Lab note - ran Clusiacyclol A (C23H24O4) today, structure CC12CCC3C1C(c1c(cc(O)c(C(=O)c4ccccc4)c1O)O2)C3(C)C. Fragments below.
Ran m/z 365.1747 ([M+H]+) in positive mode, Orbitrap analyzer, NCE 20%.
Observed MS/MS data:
81.070 54
231.065 21
243.065 118
257.081 23
283.097 83
285.113 142
309.112 106
365.175 999
